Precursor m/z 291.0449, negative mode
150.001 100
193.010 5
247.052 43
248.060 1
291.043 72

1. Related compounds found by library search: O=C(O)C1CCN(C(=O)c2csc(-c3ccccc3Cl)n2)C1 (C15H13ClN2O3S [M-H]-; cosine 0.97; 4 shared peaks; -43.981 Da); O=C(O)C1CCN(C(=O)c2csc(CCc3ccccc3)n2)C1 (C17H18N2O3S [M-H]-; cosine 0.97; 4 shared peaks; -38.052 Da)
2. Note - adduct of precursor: [M-H]-
3. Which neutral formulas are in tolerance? C13H12N2O4S (+1.4 ppm), C10H13FN2O5S (-2.5 ppm), C7H12ClF3N4O3 (-9.7 ppm); 64 CHNOPSFCl formulas within 10 ppm
4. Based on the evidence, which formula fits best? C13H12N2O4S
5. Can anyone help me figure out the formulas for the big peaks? 150.001 C7H4NOS-
6. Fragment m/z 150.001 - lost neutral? C6H7NO3
7. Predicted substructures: carboxylic acid, amide, pyrrolidine, furan, thiazole
8. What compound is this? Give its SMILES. O=C(O)C1CCN(C(=O)c2csc(-c3ccoc3)n2)C1
9. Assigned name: 1-[2-(furan-3-yl)-1,3-thiazole-4-carbonyl]pyrrolidine-3-carboxylic acid
10. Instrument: Bruker timsTOF Pro 2
11. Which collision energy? 20 eV
12. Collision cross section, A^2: 180.0
